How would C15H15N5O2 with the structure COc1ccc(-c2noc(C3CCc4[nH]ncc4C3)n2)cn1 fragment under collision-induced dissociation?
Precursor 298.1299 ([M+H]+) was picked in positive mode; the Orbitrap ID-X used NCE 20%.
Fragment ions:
121.0760:100[C7H9N2+] 150.0662:67[C7H8N3O+] 298.1301:55[C15H16N5O2+] 149.0709:7
